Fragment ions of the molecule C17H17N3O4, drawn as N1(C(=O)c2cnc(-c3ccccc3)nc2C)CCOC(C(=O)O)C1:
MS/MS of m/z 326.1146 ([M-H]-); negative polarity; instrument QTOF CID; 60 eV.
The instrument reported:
222.0709,3; 208.0871,10; 207.0830,4; 194.0726,44; 169.0769,100
CCS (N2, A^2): 180.8
